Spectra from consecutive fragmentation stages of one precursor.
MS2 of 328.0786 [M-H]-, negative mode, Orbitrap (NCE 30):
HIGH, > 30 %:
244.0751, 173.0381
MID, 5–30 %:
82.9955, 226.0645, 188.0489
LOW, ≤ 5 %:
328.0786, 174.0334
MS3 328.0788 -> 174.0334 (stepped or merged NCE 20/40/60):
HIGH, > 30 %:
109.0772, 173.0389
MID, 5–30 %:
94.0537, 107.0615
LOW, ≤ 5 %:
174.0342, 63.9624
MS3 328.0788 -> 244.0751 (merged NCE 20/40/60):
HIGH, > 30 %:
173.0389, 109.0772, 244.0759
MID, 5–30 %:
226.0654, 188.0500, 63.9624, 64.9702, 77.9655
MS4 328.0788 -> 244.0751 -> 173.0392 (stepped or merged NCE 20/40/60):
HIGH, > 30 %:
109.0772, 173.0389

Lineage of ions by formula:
C13H18N3O3S2- -(C8H10OS)-> C5H8N3O2S-
C13H18N3O3S2- -(C4H4S)-> C9H14N3O3S- -(C3H5NO)-> C6H9N2O2S-
1. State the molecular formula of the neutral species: C13H19N3O3S2
2. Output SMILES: Cc1nn(C)c(C)c1S(=O)(=O)NCC(C)(O)c1cccs1
